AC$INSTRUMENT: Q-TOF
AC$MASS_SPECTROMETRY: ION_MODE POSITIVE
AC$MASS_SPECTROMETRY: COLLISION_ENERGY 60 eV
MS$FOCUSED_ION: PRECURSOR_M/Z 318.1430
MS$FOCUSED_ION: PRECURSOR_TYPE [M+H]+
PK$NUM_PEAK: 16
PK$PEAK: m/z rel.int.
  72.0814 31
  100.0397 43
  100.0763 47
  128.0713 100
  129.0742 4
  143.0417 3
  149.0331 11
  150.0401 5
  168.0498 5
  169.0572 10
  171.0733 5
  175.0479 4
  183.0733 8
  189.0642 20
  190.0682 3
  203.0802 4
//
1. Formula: C14H18F3N3O2
2. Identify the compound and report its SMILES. CN(CC1CCc2nc(C(F)(F)F)cn2C1)C1CCOC1=O
